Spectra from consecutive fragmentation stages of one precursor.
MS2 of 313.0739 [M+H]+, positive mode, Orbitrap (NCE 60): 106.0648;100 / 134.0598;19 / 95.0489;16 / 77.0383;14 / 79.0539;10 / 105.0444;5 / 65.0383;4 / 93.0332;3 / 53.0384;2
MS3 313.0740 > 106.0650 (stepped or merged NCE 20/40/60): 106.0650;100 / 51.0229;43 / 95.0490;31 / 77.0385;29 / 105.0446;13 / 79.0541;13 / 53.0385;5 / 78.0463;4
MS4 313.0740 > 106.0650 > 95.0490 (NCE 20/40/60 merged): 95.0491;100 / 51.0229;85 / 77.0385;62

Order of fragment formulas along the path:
C17H14ClN2O2+ -(C10H6ClNO2)-> C7H8N+
- Formula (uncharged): C17H13ClN2O2
- Please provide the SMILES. CN(C(=O)Oc1ccnc2cc(Cl)ccc12)c1ccccc1
